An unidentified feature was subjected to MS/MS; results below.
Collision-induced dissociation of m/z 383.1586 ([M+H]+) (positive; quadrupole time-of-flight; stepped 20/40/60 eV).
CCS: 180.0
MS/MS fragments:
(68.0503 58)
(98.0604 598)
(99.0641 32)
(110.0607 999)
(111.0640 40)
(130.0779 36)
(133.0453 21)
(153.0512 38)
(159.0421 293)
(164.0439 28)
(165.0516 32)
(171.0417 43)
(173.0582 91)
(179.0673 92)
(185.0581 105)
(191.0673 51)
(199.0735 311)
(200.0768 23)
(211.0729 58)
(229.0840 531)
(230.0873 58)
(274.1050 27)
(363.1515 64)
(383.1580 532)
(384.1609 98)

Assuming [M+H]+, what neutral mass results? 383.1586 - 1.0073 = 382.1513 Da.
A 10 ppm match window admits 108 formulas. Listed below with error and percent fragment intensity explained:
C14H27FN4O3S2 +1.2 ppm, 96%
C19H21F3N2O3 +2.3 ppm, 95%
C15H20F2N8S +3.5 ppm, 96%
Fragments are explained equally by C19H21F3N2O3 and C15H20F2N8S; identified formula C19H21F3N2O3 (+2.3 ppm, RDBE 9).
Fragments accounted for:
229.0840 C12H12F3O+, loss of C7H10N2O2
199.0735 C11H10F3+, loss of C8H12N2O3
185.0581 C10H8F3+, loss of C9H14N2O3
159.0421 C8H6F3+, loss of C11H16N2O3
98.0604 C5H8NO+, loss of C14H14F3NO2
Candidate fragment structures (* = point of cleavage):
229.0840 *C1(c2cccc(C(F)(F)F)c2)CCOCC1
98.0604 *c1c(C)noc1C
Best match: Cc1noc(C)c1CNC(=O)C1(c2cccc(C(F)(F)F)c2)CCOCC1 [C19H21F3N2O3]
